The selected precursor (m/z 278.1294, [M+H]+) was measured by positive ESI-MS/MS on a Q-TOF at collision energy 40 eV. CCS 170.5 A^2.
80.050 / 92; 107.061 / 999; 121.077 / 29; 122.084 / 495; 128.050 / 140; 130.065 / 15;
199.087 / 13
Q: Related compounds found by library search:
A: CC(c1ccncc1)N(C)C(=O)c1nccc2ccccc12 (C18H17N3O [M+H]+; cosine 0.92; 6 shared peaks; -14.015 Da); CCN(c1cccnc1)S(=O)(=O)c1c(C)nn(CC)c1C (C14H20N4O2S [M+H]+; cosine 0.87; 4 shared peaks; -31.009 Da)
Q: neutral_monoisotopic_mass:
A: 277.1215
Q: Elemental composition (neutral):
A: C17H15N3O
Q: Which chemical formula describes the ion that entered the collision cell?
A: C17H16N3O+
Q: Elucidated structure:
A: O=C(c1nccc2ccccc12)N(C)Cc1ccncc1
Q: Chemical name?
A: N-methyl-N-[(pyridin-4-yl)methyl]isoquinoline-1-carboxamide
